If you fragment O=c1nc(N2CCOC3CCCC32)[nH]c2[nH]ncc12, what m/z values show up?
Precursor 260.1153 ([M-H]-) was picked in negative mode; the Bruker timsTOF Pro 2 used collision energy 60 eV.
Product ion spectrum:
mz: 67.031 92.025 105.047 106.028 106.042 107.062 108.022 133.015 151.025 173.082 174.042 216.088
RA: 2 3 65 5 3 100 3 5 3 4 5 2
